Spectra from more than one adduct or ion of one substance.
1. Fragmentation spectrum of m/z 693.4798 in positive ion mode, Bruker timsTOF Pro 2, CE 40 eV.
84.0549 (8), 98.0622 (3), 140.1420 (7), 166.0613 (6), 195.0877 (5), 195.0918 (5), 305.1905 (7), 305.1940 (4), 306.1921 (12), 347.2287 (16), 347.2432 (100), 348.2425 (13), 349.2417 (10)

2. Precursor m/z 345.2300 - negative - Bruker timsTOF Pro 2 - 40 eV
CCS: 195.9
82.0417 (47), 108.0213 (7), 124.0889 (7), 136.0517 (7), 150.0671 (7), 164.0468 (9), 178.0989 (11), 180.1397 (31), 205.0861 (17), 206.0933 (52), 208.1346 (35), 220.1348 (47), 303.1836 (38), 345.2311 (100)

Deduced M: 346.2363 from 693.4798 as [2M+H]+, 346.2373 from 345.2300 as [M-H]-.
Question: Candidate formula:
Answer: C19H30N4O2
Question: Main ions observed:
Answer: from the [M-H]- precursor, 303.1836 C16H23N4O2-, 220.1348 C13H18NO2-, 208.1346 C12H18NO2-, 206.0933 C10H12N3O2-, 82.0417 C3H4N3-
Question: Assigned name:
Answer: 1-(2,3-dimethylcyclohexyl)-5-oxo-N-[1-(propan-2-yl)-1H-pyrazol-5-yl]pyrrolidine-3-carboxamide
Question: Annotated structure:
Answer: CC1CCCC(N2CC(C(=O)Nc3ccnn3C(C)C)CC2=O)C1C
